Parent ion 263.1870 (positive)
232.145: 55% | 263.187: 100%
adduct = [M+H]+
candidate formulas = C14H22N4O (+1.4 ppm), C14H30S2 (+3.2 ppm), C12H27N2O2P (-4.9 ppm); 4 CHNOPSFCl formulas within 5 ppm
formula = C14H22N4O
fragments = 232.145 C13H18N3O+
smiles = C1CCCN(c2ncc(NC(=O)NC)cc2C)C1C
instrument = Orbitrap ID-X
collision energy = NCE 20%
